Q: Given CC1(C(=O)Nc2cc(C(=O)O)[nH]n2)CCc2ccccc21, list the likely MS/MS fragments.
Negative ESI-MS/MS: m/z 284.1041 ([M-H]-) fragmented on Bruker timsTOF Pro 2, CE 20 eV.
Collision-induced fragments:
BEGIN PEAKS
199.088;100
284.104;53
240.114;45
65.013;6
198.091;3
END PEAKS
